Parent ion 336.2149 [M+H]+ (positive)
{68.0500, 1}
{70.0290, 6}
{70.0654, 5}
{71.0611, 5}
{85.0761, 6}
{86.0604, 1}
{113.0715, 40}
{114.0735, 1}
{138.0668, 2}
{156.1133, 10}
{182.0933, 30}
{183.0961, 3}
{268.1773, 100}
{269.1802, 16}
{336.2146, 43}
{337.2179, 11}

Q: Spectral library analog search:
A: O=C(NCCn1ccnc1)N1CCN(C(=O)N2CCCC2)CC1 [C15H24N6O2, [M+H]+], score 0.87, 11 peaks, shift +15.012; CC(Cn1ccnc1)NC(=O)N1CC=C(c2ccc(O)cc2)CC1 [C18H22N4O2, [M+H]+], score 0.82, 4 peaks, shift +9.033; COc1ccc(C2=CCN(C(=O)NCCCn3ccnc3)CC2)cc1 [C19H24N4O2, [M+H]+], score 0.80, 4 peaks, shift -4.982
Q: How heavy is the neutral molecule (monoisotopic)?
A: 335.2070
Q: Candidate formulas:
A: C17H28F3NO2 (+1.2 ppm), C15H25N7O2 (+1.9 ppm), C10H25F4N7O (+5.8 ppm), C14H29N3O6 (+5.9 ppm), C15H27F6N (+8.5 ppm); 21 CHNOPSFCl formulas within 10 ppm
Q: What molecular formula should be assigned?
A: C15H25N7O2
Q: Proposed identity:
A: N-[2-(1H-imidazol-1-yl)ethyl]-4-(piperazine-1-carbonyl)piperazine-1-carboxamide
Q: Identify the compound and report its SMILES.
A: O=C(NCCn1ccnc1)N1CCN(C(=O)N2CCNCC2)CC1
Q: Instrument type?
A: Bruker timsTOF Pro 2
Q: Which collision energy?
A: 20/40/60 eV combined
Q: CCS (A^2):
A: 173.3
